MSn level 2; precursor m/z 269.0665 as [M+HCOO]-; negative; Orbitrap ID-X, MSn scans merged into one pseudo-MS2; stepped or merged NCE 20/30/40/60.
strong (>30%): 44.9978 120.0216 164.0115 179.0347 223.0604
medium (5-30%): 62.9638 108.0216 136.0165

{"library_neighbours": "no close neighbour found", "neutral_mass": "224.0685", "formula": "C11H12O5", "fragments": "164.0115 C8H4O4-, 120.0216 C7H4O2-, 44.9978 CHO2-", "rdbe": "6", "class": "Organoheterocyclic compounds > Benzopyrans > 2-benzopyrans", "groups": "lactone, phenol, alcohol, methoxy, benzene ring", "smiles": "COc1cc(O)c2c(c1)C(O)C(C)OC2=O", "name": "4,8-dihydroxy-6-methoxy-3-methyl-3,4-dihydro-1h-isochromen-1-one"}
